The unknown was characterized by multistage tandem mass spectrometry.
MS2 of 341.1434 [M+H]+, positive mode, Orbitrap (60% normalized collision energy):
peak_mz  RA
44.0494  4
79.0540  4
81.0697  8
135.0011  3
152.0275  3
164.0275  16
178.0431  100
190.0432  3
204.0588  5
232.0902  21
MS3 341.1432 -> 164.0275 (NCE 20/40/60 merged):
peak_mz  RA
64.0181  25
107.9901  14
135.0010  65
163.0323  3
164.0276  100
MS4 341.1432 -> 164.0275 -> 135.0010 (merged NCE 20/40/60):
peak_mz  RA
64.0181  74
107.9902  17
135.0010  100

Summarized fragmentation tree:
C18H21N4OS+ -(C11H15NO)-> C7H6N3S+ -(CH3N)-> C6H3N2S+
Formula: C18H20N4OS
Smiles: n1c(C)cccc1OCC1CCCN(c2ncnc3ccsc23)C1
